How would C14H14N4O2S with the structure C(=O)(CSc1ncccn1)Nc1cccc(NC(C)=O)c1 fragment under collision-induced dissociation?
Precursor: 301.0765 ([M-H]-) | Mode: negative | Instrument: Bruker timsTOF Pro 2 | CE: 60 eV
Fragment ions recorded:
peaks <- data.frame(mz = c(94.0420, 107.0612, 111.0022, 123.0150, 132.0550, 144.0562, 183.0692, 185.0837),
  intensity = c(31, 6, 100, 6, 6, 5, 8, 19))
CCS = 177.7
